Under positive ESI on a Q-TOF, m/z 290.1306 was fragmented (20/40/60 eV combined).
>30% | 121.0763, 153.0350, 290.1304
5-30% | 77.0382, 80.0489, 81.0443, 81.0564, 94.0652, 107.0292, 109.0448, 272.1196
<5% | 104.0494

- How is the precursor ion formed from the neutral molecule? [M+H]+
- exact_mass_neutral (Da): 289.1227
- Best-matching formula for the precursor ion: C15H17FN3O2+
- Peak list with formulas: 153.0350 C8H6FO2+, 121.0763 C7H9N2+, 109.0448 C7H6F+, 107.0292 C7H4F+, 94.0652 C6H8N+, 81.0443 C4H5N2+, 80.0489 C5H6N+, 77.0382 C6H5+
- How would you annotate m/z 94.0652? C6H8N+
- What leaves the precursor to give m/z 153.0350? C7H11N3
- Indicative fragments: 109.0448 = fluorobenzyl; 77.0382 = phenyl
- Suggest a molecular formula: C15H16FN3O2
- double_bond_equivalents: 9
- Key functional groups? amide, alcohol, benzene ring, pyrazole, aryl fluoride
- Translate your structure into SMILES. c12[nH]ncc1CC(NC(=O)c1ccc(CO)c(F)c1)CC2
